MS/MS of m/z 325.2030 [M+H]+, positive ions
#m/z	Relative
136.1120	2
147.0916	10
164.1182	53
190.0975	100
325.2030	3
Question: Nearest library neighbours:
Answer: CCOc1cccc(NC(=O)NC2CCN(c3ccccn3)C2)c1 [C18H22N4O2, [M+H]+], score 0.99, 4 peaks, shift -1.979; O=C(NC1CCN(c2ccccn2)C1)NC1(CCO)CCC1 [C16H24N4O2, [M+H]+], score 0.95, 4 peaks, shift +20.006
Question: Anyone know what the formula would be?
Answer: C19H24N4O
Question: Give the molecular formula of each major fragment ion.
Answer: 190.0975 C10H12N3O+, 164.1182 C9H14N3+, 147.0916 C9H11N2+
Question: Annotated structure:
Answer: O=C(NCCCc1ccccc1)NC1CCN(c2ccccn2)C1
Question: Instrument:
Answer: Orbitrap ID-X
Question: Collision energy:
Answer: NCE 30%
